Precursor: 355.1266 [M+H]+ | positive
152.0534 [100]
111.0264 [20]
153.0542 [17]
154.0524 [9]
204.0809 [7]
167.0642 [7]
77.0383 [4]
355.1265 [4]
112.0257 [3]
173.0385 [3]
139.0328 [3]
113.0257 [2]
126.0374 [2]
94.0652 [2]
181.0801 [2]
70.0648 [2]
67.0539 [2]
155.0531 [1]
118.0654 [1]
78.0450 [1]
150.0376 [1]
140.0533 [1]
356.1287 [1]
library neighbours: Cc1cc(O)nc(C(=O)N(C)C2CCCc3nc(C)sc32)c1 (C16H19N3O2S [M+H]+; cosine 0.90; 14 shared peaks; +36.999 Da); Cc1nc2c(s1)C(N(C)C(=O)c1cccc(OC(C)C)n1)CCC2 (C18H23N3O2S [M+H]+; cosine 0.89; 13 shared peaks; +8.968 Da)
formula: C15H22N4O2S2
rdbe: 7
smiles: Cc1nc2c(s1)C(N(C)S(=O)(=O)c1c[nH]c(C(C)C)n1)CCC2
instrument: Bruker timsTOF Pro 2
collision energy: 20/40/60 eV combined
ccs: 182.1
